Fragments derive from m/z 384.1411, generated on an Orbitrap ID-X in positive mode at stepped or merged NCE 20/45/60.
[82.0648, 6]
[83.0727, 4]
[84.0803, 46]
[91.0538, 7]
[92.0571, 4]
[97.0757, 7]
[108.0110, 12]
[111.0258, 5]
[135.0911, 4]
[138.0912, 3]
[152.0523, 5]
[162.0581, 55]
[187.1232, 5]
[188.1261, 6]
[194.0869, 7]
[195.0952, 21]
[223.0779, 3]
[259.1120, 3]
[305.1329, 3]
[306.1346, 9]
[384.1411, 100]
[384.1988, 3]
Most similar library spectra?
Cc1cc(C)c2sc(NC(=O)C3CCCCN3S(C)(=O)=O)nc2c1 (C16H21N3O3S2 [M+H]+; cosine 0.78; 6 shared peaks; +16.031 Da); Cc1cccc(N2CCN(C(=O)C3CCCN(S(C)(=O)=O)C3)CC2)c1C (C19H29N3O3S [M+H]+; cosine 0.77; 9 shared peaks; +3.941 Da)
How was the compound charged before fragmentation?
[M+H-H2O]+
Possible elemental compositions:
C17H27N3O4S2 (+0.2 ppm), C13H23F3N5O4P (+1.0 ppm), C11H24ClN7O7 (+4.5 ppm); 65 CHNOPSFCl formulas within 5 ppm
What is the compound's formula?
C17H27N3O4S2
What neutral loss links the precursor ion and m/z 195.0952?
C7H11NO3S
Annotated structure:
c1csc(C(O)CN2CCN(C(=O)C3CCN(S(C)(=O)=O)CC3)CC2)c1
